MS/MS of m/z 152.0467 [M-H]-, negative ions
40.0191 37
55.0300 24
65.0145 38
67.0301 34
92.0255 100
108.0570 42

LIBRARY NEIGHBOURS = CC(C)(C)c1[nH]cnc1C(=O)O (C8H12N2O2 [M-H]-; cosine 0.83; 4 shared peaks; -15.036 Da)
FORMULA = C6H7N3O2
PRECURSOR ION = C6H6N3O2-
SMILES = CNc1cnc(C(=O)O)cn1
INSTRUMENT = Orbitrap ID-X
COLLISION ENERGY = NCE 60%
